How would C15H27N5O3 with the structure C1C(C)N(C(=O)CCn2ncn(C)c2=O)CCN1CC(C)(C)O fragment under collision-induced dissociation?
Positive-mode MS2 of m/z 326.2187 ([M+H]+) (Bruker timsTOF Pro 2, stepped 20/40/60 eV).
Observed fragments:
- dominant (30-100%): 100.051, 154.062, 308.209, 326.219
- intermediate (5-30%): 112.051, 138.092, 155.155, 209.166
- minor (0-5%): 96.081, 98.061, 112.113, 140.132, 152.108, 173.166, 227.176
